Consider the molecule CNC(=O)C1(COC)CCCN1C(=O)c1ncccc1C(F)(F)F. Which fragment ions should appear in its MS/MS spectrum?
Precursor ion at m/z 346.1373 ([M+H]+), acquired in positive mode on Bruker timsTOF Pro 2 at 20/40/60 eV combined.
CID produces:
(82.065 6) C5H8N+,(98.060 14) C5H8NO+,(113.084 11) C6H11NO+,(114.091 10) C6H12NO+,(126.015 6) C6H2F2N+,(146.022 100) C6H3F3N+,(174.016 22) C7H3F3NO+,(227.079 5) C11H10F3N2+,(255.075 6) C12H10F3N2O+,(287.101 85) C13H14F3N2O2+,(314.111 28) C14H15F3N3O2+,(315.107 8)
CCS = 169.0
